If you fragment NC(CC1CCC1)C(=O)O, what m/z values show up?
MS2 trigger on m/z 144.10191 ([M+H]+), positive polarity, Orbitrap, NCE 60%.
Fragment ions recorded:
| m/z | rel. int. |
|---|---|
| 41.03840 | 23 |
| 53.03829 | 88 |
| 55.05392 | 999 |
| 56.04917 | 133 |
| 67.05383 | 21 |
| 79.05379 | 97 |
| 81.06945 | 88 |
| 98.09595 | 24 |
